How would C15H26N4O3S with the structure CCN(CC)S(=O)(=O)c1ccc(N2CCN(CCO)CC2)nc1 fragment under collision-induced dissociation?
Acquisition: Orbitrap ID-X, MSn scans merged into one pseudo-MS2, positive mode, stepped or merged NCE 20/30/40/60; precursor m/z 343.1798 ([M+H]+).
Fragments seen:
51.023  6
70.065  8
78.034  14
84.068  7
88.076  9
94.065  7
95.060  7
96.044  12
109.076  12
119.060  6
120.068  58
121.076  47
136.063  5
137.071  53
163.087  5
185.038  25
206.129  41
256.111  96
270.091  25
343.180  100
